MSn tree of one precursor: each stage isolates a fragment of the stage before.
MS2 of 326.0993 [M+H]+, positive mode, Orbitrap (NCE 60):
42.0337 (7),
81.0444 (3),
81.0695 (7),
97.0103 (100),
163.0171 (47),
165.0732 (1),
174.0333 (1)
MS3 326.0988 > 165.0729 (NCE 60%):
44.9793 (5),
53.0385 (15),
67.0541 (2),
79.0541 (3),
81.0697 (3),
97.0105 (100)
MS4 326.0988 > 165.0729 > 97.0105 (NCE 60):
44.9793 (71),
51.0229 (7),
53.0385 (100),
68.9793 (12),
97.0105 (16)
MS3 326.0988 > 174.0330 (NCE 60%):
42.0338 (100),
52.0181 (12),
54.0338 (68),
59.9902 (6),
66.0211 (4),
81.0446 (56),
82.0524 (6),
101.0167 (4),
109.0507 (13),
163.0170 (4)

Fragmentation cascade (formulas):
C14H20N3O2S2+ -(C4H7N3O2S)-> C10H13S+ -(C5H8)-> C5H5S+
C14H20N3O2S2+ -(C9H12S)-> C5H8N3O2S+
{"formula": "C14H19N3O2S2", "smiles": "C1CCCC1(CNS(=O)(=O)c1cn(C)cn1)c1cccs1"}
